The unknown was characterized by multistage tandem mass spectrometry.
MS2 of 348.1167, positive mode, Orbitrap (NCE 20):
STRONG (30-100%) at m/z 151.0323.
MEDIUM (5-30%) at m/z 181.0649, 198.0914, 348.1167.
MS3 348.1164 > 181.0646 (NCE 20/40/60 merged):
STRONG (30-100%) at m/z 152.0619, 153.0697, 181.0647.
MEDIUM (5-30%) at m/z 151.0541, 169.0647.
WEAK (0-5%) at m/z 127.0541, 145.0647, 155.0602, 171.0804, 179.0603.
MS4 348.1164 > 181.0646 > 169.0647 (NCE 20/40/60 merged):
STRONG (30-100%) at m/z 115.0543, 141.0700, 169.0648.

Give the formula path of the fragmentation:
C20H18N3OS+ -(C7H9N3S)-> C13H9O+ -(C)-> C12H9O+
Q: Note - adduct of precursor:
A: [M+H]+
Q: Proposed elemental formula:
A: C20H17N3OS
Q: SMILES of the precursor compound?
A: c1cc(C)cc(NC(=S)NC(=O)c2ccc(-c3ccccc3)cc2)n1
